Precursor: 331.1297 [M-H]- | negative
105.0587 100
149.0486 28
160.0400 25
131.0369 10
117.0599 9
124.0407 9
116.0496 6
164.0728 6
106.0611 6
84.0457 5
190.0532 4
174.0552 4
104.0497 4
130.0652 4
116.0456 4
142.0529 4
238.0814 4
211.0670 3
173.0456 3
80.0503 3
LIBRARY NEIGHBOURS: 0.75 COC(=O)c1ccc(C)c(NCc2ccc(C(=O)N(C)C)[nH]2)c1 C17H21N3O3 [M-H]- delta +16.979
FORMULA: C17H20N2O5
FRAGMENTS: 160.0400 C9H6NO2-, 149.0486 C8H7NO2-, 105.0587 C7H7N-
SMILES: COC(=O)c1ccc2c(c1)CCC(NC(=O)C1(C)COC1)C(=O)N2
INSTRUMENT: Bruker timsTOF Pro 2
COLLISION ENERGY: 60 eV
CCS: 187.1
